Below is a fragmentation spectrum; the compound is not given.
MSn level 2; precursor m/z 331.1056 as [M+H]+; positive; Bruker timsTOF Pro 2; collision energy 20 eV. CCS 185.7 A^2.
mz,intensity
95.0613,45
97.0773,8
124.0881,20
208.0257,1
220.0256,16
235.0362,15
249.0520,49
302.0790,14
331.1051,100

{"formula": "C16H18N4S2", "smiles": "c12sc(-c3csc(C)n3)cc1CN(Cc1nccn1C)CC2"}
